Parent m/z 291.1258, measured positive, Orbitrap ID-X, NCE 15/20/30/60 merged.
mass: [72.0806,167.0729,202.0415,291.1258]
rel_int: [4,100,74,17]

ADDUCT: [M+H]+
CANDIDATE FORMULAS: C16H19ClN2O (-0.2 ppm), C14H15FN4O2 (+2.1 ppm), C10H20F2O7 (+2.8 ppm), C12H20FN2O3P (-3.6 ppm), C11H19ClF4N2 (+4.3 ppm); 13 CHNOPSFCl formulas within 5 ppm
FORMULA: C16H19ClN2O
CLASS: Benzylethers
GROUPS: tertiary amine; benzene ring; pyridine; aryl chloride
NAME: carbinoxamine
SMILES: CN(C)CCOC(c1ccc(Cl)cc1)c1ccccn1
